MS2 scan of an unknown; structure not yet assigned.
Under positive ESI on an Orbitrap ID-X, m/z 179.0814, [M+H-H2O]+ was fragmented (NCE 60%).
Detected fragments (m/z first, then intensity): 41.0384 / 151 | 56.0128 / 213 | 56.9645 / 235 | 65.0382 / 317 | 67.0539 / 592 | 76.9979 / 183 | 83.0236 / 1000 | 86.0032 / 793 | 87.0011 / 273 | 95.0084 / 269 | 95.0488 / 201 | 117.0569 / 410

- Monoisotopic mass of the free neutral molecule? 196.0848
- m/z 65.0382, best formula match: C5H5+
- Which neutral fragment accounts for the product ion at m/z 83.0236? C6H8O
- What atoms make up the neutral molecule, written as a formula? C9H12N2O3
- Notes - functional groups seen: carboxylic acid
- Structure, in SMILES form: Cc1noc(C2C(C(=O)O)C2(C)C)n1
